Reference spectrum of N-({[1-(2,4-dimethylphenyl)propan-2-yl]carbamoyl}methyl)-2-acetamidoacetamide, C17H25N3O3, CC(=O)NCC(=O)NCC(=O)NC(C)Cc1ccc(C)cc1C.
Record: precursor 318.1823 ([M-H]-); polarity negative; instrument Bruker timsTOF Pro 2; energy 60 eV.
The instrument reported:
weak (0-5%)	113.036
medium (5-30%)	73.042; 87.057; 112.054; 119.087; 129.066; 130.066
strong (30-100%)	99.057
